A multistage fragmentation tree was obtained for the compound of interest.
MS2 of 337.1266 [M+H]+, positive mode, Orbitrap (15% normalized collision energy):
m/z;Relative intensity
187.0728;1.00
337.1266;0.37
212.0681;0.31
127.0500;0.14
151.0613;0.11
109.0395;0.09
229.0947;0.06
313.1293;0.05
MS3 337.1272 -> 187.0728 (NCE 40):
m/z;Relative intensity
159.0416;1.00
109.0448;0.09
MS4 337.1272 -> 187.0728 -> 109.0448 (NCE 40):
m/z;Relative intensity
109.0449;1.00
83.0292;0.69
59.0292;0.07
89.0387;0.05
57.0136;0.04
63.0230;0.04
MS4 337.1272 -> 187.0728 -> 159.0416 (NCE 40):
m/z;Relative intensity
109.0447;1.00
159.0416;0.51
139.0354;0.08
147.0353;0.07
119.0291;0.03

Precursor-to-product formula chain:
C16H16F3N4O+ -(C6H6N4O)-> C10H10F3+ -(C3H4F2)-> C7H6F+
C16H16F3N4O+ -(C6H6N4O)-> C10H10F3+ -(C2H4)-> C8H6F3+
Q: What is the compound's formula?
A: C16H15F3N4O
Q: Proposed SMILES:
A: Cc1cc(-c2nc(C(C)(C)c3cccc(C(F)(F)F)c3)no2)n[nH]1
